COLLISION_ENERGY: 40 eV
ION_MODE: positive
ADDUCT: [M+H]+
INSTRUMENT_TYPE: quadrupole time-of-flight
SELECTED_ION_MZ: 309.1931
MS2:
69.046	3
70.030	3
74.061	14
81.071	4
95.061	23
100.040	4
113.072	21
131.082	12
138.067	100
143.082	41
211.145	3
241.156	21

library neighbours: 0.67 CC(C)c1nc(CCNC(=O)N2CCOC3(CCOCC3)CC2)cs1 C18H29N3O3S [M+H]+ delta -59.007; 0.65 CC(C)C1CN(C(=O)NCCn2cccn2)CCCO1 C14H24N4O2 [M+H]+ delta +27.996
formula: C15H24N4O3
precursor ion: C15H25N4O3+
fragments: 241.156 C12H21N2O3+; 143.082 C6H11N2O2+; 138.067 C6H8N3O+; 131.082 C5H11N2O2+; 113.072 C5H9N2O+; 100.040 C4H6NO2+; 95.061 C5H7N2+; 74.061 C3H8NO+
rdbe: 6
groups: urea, pyrazole
smiles: N(CCn1cccn1)C(=O)N1CCOC2(CCOCC2)CC1
